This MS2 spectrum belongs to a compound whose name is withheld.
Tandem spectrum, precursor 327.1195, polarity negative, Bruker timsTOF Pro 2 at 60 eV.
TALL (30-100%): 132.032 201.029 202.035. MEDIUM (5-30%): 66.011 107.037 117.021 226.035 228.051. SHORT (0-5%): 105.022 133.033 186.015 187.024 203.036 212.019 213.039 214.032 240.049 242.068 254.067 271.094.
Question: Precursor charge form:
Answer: [M-H]-
Question: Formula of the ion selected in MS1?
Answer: C13H14F3N6O-
Question: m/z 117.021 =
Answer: C5HN4-
Question: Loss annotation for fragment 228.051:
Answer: C5H9NO
Question: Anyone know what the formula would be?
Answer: C13H15F3N6O
Question: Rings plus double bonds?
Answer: 8
Question: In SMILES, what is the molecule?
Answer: CCC(=O)N1CCC(Nc2nc(C(F)(F)F)nc3[nH]cnc23)C1
